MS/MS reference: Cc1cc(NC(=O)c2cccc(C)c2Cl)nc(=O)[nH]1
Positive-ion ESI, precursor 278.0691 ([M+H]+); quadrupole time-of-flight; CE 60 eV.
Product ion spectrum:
| m/z | rel. int. |
|---|---|
| 125.016 | 100 |
| 89.039 | 51 |
| 99.000 | 30 |
| 90.046 | 16 |
| 153.011 | 11 |
| 72.984 | 2 |
